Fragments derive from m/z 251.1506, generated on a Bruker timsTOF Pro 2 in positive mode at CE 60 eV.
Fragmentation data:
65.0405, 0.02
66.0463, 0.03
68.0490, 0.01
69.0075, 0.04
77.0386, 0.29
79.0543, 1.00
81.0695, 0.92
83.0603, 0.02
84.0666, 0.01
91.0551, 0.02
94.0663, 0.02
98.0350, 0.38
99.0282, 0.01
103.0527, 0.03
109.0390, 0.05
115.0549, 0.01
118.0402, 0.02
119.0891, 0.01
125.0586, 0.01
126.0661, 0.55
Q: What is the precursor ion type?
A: [M+H]+
Q: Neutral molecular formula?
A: C12H18N4O2
Q: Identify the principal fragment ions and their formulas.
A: 126.0661 C5H8N3O+; 109.0390 C5H5N2O+; 98.0350 C3H4N3O+; 81.0695 C6H9+; 79.0543 C6H7+; 77.0386 C6H5+; 69.0075 C2HN2O+
Q: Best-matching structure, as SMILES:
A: O=C(NCCCc1nc(=O)[nH][nH]1)C1CC2CC2C1
